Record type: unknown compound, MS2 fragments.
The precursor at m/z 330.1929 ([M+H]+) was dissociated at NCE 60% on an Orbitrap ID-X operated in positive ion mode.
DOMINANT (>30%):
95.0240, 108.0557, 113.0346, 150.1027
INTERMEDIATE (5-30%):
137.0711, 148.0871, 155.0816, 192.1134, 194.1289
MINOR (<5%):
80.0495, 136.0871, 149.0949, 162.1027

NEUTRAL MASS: 329.1852
PRECURSOR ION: C17H24N5O2+
FRAGMENTS: 194.1289 C10H16N3O+; 192.1134 C10H14N3O+; 150.1027 C8H12N3+; 148.0871 C8H10N3+; 137.0711 C7H9N2O+; 108.0557 C5H6N3+; 95.0240 C4H3N2O+; 80.0495 C5H6N+
FORMULA: C17H23N5O2
RDBE: 9
GROUPS: amide, aniline nitrogen, pyridine, morpholine, pyrazole
SMILES: CC(C)n1ccc(C(=O)N(C)c2ccc(N3CCOCC3)nc2)n1
